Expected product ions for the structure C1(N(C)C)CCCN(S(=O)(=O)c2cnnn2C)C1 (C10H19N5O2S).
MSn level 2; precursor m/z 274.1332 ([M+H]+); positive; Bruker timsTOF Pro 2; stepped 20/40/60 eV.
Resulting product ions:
LOW at m/z 193.1012 [C7H17N2O2S+],274.1341 [C10H20N5O2S+],125.1080 [C7H13N2+],82.0665 [C5H8N+].
MID at m/z 82.0410 [C3H4N3+].
HIGH at m/z 175.0908 [C7H15N2OS+],84.0819 [C5H10N+],129.1392 [C7H17N2+],98.0975 [C6H12N+],127.1239 [C7H15N2+].
